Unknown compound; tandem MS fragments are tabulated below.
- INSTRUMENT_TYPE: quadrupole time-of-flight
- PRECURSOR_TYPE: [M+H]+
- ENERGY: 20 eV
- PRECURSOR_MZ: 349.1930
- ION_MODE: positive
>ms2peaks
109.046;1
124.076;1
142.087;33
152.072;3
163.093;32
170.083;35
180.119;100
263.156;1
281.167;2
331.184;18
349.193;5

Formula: C19H25FN2O3
Name: 2-(cyclopropylformamido)-N-[2-(4-fluorophenyl)cyclopentyl]-3-hydroxybutanamide
Smiles: CC(O)C(NC(=O)C1CC1)C(=O)NC1CCCC1c1ccc(F)cc1
